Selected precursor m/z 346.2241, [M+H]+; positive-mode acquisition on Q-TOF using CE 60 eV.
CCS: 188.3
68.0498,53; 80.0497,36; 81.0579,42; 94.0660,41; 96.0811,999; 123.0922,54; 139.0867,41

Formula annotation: C18H27N5O2. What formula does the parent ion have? C18H28N5O2+. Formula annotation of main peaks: 123.0922 C7H11N2+, 96.0811 C6H10N+, 68.0498 C4H6N+. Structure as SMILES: CC(C)(C)c1nc(CN2CCCCC2c2nnc(C3CCC3)o2)no1.
